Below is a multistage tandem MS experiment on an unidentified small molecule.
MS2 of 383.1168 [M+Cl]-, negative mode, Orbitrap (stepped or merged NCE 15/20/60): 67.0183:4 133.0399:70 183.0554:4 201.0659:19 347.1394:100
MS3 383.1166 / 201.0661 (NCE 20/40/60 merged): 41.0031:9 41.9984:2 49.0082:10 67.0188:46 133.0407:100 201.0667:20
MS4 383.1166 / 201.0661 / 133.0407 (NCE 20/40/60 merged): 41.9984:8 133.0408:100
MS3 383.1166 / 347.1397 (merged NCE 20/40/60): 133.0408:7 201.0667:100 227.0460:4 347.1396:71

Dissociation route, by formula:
C21H20ClN2O3-, minus C10H11ClO gives C11H9N2O2-, minus C4H4O gives C7H5N2O-
C21H20ClN2O3-, minus ClH gives C21H19N2O3-
Formula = C21H20N2O3
Name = N-{2-[(2-phenylbutanoyl)amino]phenyl}-2-furamide
Smiles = CCC(C(=O)Nc1ccccc1NC(=O)c1ccco1)c1ccccc1
